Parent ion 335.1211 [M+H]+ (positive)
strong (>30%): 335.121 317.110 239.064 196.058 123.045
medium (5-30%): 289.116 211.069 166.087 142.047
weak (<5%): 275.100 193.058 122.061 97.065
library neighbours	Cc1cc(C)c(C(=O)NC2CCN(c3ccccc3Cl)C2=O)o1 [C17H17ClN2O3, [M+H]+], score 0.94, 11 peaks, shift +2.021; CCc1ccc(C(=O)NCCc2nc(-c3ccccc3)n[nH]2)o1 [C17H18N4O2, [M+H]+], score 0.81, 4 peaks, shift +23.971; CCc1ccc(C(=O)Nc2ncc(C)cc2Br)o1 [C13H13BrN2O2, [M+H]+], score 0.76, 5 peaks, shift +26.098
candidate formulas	C12H19F5N2OS (0.0 ppm), C14H17F3N2O4 (-0.7 ppm), C17H16F2N2O3 (+2.8 ppm), C13H22ClF3O4 (-6.1 ppm), C13H23N2O4PS (+6.6 ppm); 75 CHNOPSFCl formulas within 10 ppm
formula	C17H16F2N2O3
smiles	CCc1ccc(C(=O)NC2CCN(c3c(F)cccc3F)C2=O)o1
name	N-[1-(2,6-difluorophenyl)-2-oxopyrrolidin-3-yl]-5-ethylfuran-2-carboxamide
instrument	Bruker timsTOF Pro 2
collision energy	20 eV
ccs	176.5
